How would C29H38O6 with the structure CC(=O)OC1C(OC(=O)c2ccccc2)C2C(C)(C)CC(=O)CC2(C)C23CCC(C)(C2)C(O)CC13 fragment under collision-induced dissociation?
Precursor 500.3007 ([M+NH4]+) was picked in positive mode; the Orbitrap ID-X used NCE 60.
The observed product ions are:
30-100%: m/z 105.033; 143.085; 157.101; 171.117; 199.148
5-30%: m/z 69.070; 105.069; 107.085; 119.085; 129.070; 145.101; 159.117
